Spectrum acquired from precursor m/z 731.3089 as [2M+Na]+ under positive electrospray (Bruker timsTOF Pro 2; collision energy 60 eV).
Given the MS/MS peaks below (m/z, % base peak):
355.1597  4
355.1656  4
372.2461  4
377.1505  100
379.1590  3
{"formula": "C18H19FN6O", "rdbe": "12"}
